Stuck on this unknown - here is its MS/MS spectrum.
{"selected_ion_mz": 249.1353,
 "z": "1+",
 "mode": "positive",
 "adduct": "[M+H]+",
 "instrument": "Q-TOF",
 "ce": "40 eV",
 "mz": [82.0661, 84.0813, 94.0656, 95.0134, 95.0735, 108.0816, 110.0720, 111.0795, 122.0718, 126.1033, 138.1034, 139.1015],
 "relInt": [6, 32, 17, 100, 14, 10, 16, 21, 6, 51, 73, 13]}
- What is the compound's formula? C12H16N4O2
- Molecular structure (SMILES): CC(C)c1nnc(CNC(=O)c2ccco2)n1C
